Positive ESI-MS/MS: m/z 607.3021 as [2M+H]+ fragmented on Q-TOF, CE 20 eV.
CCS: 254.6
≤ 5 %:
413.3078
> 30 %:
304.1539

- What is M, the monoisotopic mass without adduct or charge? 303.1471
- Formula: C17H21NO4
- Formula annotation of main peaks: 304.1539 C17H22NO4+
